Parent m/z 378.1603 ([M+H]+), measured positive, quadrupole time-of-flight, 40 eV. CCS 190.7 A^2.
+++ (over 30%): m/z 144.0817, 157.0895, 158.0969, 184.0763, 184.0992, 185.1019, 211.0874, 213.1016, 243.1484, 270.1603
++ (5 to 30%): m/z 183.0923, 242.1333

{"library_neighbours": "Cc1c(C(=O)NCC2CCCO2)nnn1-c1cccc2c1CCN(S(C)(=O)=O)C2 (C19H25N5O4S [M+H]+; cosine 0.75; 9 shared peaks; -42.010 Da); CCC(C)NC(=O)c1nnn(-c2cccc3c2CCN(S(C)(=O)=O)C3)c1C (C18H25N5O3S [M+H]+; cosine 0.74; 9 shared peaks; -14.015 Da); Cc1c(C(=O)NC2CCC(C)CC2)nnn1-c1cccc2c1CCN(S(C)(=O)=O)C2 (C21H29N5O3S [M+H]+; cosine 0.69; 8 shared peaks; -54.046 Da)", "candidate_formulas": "C12H26F2N3O6P (+0.8 ppm), C17H23N5O3S (+2.3 ppm), C14H27N5O3S2 (-6.7 ppm); 94 CHNOPSFCl formulas within 10 ppm", "formula": "C17H23N5O3S", "fragments": "270.1603 C16H20N3O+, 211.0874 C13H11N2O+, 183.0923 C12H11N2+", "smiles": "CCCNC(=O)c1nnn(-c2cccc3c2CCN(S(C)(=O)=O)C3)c1C"}
